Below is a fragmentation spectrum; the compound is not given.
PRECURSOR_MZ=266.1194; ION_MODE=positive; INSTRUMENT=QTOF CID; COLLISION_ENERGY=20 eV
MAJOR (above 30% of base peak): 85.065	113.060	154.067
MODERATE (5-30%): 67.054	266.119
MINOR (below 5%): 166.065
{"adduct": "[M+H]+", "formula": "C14H16FNO3", "smiles": "O=C(C1CCCOC1)N1CCOc2cccc(F)c21"}
